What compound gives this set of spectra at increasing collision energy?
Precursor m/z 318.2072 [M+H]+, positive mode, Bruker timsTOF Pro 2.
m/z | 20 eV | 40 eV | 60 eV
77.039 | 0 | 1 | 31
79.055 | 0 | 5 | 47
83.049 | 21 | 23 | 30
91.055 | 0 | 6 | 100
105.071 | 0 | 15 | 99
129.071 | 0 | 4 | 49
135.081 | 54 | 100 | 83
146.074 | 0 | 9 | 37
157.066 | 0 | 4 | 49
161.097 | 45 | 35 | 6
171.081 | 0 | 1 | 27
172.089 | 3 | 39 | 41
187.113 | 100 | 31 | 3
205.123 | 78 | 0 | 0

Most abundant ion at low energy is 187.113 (C13H15O+); at high energy it is 91.055 (C7H7+).
{"fragments": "205.123 C13H17O2+, 187.113 C13H15O+, 172.089 C12H12O+, 171.081 C12H11O+, 161.097 C11H13O+, 157.066 C11H9O+, 146.074 C10H10O+, 135.081 C9H11O+", "formula": "C19H27NO3", "smiles": "Cc1ccc(CNC(=O)C2CCCC2)c(OCC2CCOC2)c1"}
